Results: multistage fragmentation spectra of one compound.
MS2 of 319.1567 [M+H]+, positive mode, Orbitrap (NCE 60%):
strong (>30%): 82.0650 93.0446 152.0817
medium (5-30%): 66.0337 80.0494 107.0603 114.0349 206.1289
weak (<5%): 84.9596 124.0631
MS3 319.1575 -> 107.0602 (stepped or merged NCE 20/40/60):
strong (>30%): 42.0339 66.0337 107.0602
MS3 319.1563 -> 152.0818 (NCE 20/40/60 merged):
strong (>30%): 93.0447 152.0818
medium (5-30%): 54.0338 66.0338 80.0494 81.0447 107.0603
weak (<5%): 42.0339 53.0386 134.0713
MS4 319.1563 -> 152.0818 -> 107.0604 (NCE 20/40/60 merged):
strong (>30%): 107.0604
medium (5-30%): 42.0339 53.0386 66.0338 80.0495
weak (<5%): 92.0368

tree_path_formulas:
C16H20FN4O2+ -(C10H13FN2O2)-> C6H7N2+
C16H20FN4O2+ -(C9H10FNO)-> C7H10N3O+ -(CH3NO)-> C6H7N2+
Formula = C16H19FN4O2
Smiles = Cc1cc(N2CCC(Oc3ncccc3F)CC2)nc(CO)n1
